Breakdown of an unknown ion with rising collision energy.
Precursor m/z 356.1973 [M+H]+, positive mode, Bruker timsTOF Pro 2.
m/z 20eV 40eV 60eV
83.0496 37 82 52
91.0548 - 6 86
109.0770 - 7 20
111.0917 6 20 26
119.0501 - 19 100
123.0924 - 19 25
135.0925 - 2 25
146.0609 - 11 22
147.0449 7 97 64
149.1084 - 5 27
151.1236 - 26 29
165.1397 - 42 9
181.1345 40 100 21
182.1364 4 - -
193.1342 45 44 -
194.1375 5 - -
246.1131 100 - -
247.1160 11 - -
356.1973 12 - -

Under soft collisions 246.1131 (C14H16NO3+) leads; under hard collisions 119.0501 (C8H7O+) leads.
1. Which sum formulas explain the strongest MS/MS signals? 246.1131 C14H16NO3+; 193.1342 C11H17N2O+; 181.1345 C10H17N2O+; 165.1397 C10H17N2+; 151.1236 C9H15N2+; 149.1084 C9H13N2+; 147.0449 C9H7O2+; 146.0609 C9H8NO+
2. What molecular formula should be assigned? C20H25N3O3
3. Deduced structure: Cc1nn(C)c(C)c1C1OCCC1CNC(=O)c1ccc2c(c1)COC2
